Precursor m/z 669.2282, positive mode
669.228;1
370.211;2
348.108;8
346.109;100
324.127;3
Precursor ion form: [2M+Na]+
Molecular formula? C16H21NO4S
Instrument: Bruker timsTOF Pro 2
Energy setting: stepped 20/40/60 eV
CCS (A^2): 259.6
